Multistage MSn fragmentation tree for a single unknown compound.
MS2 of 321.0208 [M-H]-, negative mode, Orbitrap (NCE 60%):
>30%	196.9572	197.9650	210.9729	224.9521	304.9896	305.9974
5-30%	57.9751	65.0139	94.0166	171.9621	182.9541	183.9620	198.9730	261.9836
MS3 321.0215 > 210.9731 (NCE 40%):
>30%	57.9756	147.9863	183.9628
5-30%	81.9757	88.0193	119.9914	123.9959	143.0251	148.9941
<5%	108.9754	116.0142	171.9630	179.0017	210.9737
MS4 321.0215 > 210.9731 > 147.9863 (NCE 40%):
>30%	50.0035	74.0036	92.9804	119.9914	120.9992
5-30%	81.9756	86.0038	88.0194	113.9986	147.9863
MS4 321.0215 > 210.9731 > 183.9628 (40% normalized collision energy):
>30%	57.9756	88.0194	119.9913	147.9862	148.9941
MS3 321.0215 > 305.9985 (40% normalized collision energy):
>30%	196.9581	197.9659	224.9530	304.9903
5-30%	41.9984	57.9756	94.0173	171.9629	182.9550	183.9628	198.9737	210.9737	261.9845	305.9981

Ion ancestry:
C13H10ClN4O2S- -(C5H6N2O)-> C8H4ClN2OS- -(CH2ClN)-> C7H2NOS-
C13H10ClN4O2S- -(C5H6N2O)-> C8H4ClN2OS- -(CHN)-> C7H3ClNOS-
C13H10ClN4O2S- -(CH3)-> C12H7ClN4O2S-
FORMULA: C13H11ClN4O2S
SMILES: COc1ccc(Cl)c2sc(NC(=O)c3ccnn3C)nc12
